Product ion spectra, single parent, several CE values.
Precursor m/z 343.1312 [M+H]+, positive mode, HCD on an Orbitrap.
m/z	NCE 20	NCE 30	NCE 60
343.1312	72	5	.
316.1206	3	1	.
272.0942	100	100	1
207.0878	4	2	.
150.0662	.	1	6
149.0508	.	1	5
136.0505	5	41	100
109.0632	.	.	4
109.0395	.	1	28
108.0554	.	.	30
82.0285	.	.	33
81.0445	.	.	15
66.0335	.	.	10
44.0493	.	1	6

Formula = C16H15FN6O2
Smiles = c1(F)ccccc1-c1noc(-c2cncnc2N(C)CC(=O)NC)n1
